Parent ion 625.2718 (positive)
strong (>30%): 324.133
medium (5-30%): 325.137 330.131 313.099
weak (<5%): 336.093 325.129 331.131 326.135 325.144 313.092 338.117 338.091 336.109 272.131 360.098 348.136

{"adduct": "[2M+Na]+", "formula": "C16H19N3O3", "instrument": "Bruker timsTOF Pro 2", "collision_energy": "20 eV", "ccs": "245.8"}
